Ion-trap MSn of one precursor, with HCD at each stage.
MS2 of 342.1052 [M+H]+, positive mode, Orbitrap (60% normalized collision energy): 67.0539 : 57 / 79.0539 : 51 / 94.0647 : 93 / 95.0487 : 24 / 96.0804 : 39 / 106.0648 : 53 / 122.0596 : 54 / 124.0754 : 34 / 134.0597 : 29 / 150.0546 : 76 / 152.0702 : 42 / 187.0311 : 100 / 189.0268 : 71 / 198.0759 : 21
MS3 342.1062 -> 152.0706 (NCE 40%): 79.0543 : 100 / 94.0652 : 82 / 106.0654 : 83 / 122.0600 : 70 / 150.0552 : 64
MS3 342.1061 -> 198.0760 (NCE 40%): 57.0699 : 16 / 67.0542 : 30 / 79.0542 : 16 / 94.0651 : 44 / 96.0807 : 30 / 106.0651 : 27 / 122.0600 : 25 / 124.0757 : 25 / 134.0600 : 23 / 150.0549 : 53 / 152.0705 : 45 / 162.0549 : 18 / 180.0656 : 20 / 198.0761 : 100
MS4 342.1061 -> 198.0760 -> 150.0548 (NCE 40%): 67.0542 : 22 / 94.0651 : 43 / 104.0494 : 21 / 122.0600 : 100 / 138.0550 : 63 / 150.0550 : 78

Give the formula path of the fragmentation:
C15H15F3N3O3+ -(C7H5F3N2O)-> C8H10NO2+
formula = C15H14F3N3O3
smiles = N(C(=O)c1coc(C2CCOCC2)n1)c1ccc(C(F)(F)F)nc1
